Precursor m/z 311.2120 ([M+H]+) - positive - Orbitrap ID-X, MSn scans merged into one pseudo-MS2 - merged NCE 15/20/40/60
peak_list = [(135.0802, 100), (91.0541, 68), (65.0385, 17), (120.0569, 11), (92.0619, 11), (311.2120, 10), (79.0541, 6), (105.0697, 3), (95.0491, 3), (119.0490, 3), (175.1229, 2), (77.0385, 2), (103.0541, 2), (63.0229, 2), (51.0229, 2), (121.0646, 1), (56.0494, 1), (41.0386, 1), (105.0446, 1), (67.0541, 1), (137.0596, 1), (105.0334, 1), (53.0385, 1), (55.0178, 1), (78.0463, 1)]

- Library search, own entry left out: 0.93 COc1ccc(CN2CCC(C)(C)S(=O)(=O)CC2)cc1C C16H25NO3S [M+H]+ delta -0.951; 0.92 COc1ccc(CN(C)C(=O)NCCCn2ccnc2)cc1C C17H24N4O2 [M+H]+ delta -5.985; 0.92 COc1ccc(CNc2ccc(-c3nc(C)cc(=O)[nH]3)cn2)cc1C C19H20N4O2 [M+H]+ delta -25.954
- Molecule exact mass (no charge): 310.2045
- Candidate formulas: C20H26N2O (+0.7 ppm), C17H27FN2O2 (-3.0 ppm), C18H31O2P (-4.7 ppm); 7 CHNOPSFCl formulas within 5 ppm
- Provide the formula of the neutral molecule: C20H26N2O
- Can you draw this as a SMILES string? COc1ccc(CN2CCN(c3ccccc3C)CC2)cc1C
